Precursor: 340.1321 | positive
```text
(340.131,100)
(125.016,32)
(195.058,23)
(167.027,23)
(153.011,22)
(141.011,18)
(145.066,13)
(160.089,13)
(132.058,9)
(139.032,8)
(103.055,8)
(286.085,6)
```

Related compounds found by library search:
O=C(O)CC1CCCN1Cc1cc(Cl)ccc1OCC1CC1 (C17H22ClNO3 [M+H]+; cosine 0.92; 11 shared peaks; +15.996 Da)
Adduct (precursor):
[M+H]+
What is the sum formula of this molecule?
C17H22ClNO4
Enter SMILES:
O=C(O)C1(O)CCN(Cc2cc(Cl)ccc2OCC2CC2)CC1
MS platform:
Bruker timsTOF Pro 2
Collision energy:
20/40/60 eV combined
CCS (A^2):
178.3
